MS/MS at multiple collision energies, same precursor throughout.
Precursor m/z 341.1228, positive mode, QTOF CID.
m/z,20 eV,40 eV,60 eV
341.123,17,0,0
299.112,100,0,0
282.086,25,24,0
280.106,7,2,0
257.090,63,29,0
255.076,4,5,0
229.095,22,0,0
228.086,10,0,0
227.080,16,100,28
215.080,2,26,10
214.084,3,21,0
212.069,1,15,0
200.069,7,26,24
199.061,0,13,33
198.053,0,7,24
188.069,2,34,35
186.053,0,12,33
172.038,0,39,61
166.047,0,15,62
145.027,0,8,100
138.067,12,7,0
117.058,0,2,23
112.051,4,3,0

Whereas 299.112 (C13H14F3N4O+) is the most intense fragment under gentle conditions, 145.027 (C7H4F3+) prevails under harsh ones.
adduct: [M+H]+
formula: C15H15F3N4O2
smiles: Cc1nc(C(=O)N2CCN(c3cccc(C(F)(F)F)c3)CC2)no1
